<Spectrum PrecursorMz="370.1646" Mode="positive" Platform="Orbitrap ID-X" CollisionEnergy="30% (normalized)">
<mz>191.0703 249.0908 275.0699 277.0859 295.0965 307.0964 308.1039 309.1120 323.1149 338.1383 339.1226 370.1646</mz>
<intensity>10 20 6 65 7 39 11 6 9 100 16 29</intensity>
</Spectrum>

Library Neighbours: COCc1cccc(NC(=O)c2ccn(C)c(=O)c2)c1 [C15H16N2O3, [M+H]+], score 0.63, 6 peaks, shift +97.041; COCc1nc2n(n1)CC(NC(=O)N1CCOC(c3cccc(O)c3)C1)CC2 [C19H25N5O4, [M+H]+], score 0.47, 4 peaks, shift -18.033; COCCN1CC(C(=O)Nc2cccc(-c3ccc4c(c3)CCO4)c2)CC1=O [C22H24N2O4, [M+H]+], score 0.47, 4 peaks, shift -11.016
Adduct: [M+H]+
Candidate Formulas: C19H25F2NO2S (-0.2 ppm), C21H23NO5 (-0.8 ppm), C12H25F2N7S2 (-2.1 ppm), C14H20F5N5O (-4.0 ppm), C22H19N5O (-4.4 ppm); 31 CHNOPSFCl formulas within 5 ppm
Formula: C21H23NO5
Np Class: Alkaloids / Tyrosine alkaloids
Name: Fumaritridine
Smiles: COc1cc2c(cc1O)C1(OC)Cc3ccc4c(c3C1N(C)CC2)OCO4
Reported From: Fumaria rostellata
